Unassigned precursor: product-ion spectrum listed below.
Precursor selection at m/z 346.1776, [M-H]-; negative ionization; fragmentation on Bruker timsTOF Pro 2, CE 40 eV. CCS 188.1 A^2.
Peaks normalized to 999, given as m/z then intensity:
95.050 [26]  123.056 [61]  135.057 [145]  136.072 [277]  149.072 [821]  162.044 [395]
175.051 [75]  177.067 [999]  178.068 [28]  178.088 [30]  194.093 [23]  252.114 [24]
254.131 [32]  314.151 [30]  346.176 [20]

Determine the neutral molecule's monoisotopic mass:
347.1845
Which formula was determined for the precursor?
C18H24N3O4-
Top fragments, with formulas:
254.131 C15H16N3O-, 178.088 C10H12NO2-, 177.067 C9H9N2O2-, 175.051 C9H7N2O2-, 162.044 C8H6N2O2-, 149.072 C8H9N2O-, 135.057 C7H7N2O-, 123.056 C6H7N2O-
Annotation, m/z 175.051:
C9H7N2O2-
Anyone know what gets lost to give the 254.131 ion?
C3H8O3
Which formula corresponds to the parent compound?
C18H25N3O4
Compute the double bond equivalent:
8
Detected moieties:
amide, methoxy, furan, pyrimidine
Deduced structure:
CCc1ccc(C(COC)NC(=O)CCc2c(C)nc(C)[nH]c2=O)o1
Name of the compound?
3-(2,4-dimethyl-6-oxo-1,6-dihydropyrimidin-5-yl)-N-[1-(5-ethylfuran-2-yl)-2-methoxyethyl]propanamide
